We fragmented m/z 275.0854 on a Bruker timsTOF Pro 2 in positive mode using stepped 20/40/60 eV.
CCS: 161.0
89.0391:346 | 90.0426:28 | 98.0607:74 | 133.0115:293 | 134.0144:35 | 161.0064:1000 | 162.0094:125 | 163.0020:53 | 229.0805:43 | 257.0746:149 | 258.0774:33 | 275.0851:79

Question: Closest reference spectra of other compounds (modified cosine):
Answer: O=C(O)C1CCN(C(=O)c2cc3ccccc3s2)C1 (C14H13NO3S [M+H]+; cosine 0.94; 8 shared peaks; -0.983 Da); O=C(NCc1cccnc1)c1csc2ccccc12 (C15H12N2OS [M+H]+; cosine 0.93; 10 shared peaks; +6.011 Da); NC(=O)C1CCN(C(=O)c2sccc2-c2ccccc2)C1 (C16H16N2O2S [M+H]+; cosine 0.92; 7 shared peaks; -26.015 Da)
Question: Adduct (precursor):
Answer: [M+H]+
Question: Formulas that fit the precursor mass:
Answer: C14H14N2O2S (+1.9 ppm), C12H16FO4P (+4.0 ppm), C12H19O3PS (-4.1 ppm), C11H18ClF3S (+4.2 ppm); 40 CHNOPSFCl formulas within 10 ppm
Question: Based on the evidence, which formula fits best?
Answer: C14H14N2O2S
Question: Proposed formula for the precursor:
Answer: C14H15N2O2S+
Question: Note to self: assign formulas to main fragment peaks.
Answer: 257.0746 C14H13N2OS+, 229.0805 C13H13N2S+, 161.0064 C9H5OS+, 133.0115 C8H5S+, 98.0607 C5H8NO+
Question: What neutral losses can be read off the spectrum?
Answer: H2O (water) to 257.0746
Question: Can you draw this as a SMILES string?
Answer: CN1CCC(NC(=O)c2cc3ccccc3s2)C1=O
